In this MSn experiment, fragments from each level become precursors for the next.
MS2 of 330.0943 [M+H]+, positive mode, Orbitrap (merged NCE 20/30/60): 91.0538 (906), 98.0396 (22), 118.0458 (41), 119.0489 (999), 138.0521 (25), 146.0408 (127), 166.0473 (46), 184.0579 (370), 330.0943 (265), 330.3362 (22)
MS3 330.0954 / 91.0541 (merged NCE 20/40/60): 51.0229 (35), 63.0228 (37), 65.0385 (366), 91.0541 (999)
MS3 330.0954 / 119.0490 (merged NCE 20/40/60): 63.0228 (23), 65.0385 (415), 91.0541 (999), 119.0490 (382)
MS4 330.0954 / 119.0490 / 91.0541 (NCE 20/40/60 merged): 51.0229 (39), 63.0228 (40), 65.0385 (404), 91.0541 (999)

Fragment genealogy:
C15H15F3NO4+, minus C8H8F3NO4 gives C7H7+
C15H15F3NO4+, minus C7H8F3NO3 gives C8H7O+, minus CO gives C7H7+
Formula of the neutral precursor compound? C15H14F3NO4
SMILES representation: O=C(C1COc2ccccc21)N1CCC(C(=O)O)(C(F)(F)F)C1
Proposed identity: 1-(2,3-dihydro-1-benzofuran-3-carbonyl)-3-(trifluoromethyl)pyrrolidine-3-carboxylic acid
